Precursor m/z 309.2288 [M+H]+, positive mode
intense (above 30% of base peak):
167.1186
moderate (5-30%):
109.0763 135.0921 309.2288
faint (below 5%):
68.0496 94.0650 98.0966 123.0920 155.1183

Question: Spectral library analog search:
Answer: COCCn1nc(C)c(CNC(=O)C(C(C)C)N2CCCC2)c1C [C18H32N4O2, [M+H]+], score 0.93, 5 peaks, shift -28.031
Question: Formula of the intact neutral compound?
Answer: C16H28N4O2
Question: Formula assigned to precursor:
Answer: C16H29N4O2+
Question: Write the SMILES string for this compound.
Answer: COCCn1nc(C)c(CNC(=O)CN2CCC(C)C2)c1C
Question: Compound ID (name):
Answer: N-{[1-(2-methoxyethyl)-3,5-dimethyl-1H-pyrazol-4-yl]methyl}-2-(3-methylpyrrolidin-1-yl)acetamide
Question: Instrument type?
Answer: Bruker timsTOF Pro 2
Question: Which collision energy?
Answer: stepped 20/40/60 eV
Question: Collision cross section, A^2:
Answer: 180.4
